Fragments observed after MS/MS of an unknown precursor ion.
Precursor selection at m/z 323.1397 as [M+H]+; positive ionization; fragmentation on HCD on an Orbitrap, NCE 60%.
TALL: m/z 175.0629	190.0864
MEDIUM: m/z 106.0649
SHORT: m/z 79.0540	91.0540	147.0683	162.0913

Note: [M+H]+ assumed; M = 323.1397 - 1.0073 = 322.1324 Da.
Formula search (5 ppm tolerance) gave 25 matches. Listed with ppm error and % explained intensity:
C12H18N8OS 0.0 ppm, 100%
C16H19FN2O4 -1.4 ppm, 100%
C19H18N2O3 +2.1 ppm, 100%
C9H16F2N8O3 +3.4 ppm, 100%
Equal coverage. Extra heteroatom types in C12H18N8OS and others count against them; C19H18N2O3 stands (+2.1 ppm, RDBE 12).
The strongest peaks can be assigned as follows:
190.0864 C11H12NO2+, loss of C8H7NO
175.0629 C10H9NO2+, loss of C9H10NO
106.0649 C7H8N+, loss of C12H11NO3
These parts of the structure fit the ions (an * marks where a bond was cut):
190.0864 *n1c(C)cc(=O)c2cccc(OC)c21
Solution: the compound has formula C19H18N2O3 and SMILES c1(=O)cc(C)n(CC(=O)Nc2ccccc2)c2c(OC)cccc12.
